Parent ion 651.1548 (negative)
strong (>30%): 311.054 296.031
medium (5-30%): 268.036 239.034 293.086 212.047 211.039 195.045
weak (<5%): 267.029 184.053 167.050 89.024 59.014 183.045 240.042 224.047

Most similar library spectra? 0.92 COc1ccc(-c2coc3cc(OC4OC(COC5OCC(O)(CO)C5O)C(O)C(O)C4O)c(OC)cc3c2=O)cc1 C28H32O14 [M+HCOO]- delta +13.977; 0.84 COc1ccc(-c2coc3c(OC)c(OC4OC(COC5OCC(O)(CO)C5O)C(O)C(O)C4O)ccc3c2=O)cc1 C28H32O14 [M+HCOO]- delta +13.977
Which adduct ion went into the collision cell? [M+HCOO]-
Proposed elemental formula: C28H30O15
Give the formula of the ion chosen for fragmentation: C29H31O17-
Label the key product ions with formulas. 311.054 C17H11O6-; 296.031 C16H8O6-; 268.036 C15H8O5-
Can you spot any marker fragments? 59.014 = acetate or sugar cross-ring ion
What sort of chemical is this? Isoflavonoids / Isoflavonoid O-glycosides
Candidate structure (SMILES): COc1cc2c(=O)c(-c3ccc4c(c3)OCO4)coc2cc1OC1OC(COC2OCC(O)(CO)C2O)C(O)C(O)C1O
Which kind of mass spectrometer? Orbitrap ID-X, MSn scans merged into one pseudo-MS2
Collision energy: stepped or merged NCE 15/20/40/60
